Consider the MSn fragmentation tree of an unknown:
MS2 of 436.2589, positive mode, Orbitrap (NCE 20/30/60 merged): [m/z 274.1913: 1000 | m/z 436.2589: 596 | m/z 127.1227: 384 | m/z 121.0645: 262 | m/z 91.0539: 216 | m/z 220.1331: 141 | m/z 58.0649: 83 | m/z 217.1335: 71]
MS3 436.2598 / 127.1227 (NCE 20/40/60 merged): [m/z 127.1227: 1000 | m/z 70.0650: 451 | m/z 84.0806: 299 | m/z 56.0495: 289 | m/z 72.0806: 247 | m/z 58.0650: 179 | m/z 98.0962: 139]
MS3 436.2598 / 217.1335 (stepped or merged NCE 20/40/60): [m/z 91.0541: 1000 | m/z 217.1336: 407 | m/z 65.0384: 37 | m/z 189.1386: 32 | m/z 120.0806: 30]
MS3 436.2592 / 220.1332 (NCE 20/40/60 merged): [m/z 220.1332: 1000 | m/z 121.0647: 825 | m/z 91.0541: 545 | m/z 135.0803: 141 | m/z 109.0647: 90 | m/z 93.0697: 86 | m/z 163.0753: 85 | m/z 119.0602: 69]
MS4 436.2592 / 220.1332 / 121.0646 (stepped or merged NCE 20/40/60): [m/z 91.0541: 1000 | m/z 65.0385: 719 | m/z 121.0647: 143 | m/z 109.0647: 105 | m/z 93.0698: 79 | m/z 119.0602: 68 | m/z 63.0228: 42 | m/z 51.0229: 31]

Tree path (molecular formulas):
C26H34N3O3+, minus C19H19NO3 gives C7H15N2+
C26H34N3O3+, minus C13H17NO2 gives C13H17N2O+
C26H34N3O3+, minus C13H16N2O gives C13H18NO2+, minus C5H9NO gives C8H9O+
- Ion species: [M+H]+
- Formula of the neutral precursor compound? C26H33N3O3
- SMILES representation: COc1ccccc1CCC(=O)N1CCCN(C2CCN(Cc3ccccc3)C2=O)CC1
- What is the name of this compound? 1-BENZYL-3-{4-[3-(2-METHOXYPHENYL)PROPANOYL]-1,4-DIAZEPAN-1-YL}PYRROLIDIN-2-ONE
